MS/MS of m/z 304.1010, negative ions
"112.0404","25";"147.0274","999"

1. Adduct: [M-H]-
2. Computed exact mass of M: 305.1086
3. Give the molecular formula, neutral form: C16H19NO3S
4. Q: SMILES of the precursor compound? Cc1ccc2sc(C(=O)NC3(CCO)CCOC3)cc2c1
5. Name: N-[3-(2-hydroxyethyl)oxolan-3-yl]-5-methyl-1-benzothiophene-2-carboxamide
6. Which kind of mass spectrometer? Bruker timsTOF Pro 2
7. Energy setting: 40 eV
8. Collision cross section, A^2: 185.2
